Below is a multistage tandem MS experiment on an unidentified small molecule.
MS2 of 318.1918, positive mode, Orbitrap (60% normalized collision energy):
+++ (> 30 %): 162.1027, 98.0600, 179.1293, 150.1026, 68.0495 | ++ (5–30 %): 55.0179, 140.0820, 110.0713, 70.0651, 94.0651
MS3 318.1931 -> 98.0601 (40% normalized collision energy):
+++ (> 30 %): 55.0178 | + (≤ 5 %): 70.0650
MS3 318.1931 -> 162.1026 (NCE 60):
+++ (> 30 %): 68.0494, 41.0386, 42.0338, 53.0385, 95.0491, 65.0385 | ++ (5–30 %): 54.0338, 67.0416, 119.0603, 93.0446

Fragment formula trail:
C16H24N5O2+ -(C11H16N4O)-> C5H8NO+
C16H24N5O2+ -(C7H12N2O2)-> C9H12N3+
- Adduct: [M+H]+
- What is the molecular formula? C16H23N5O2
- Suggested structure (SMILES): O=C(CC1CCCC(=O)N1)NCc1nnc(C2CC2)n1C1CC1
- Name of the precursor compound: N-[(4,5-dicyclopropyl-4H-1,2,4-triazol-3-yl)methyl]-2-(6-oxopiperidin-2-yl)acetamide
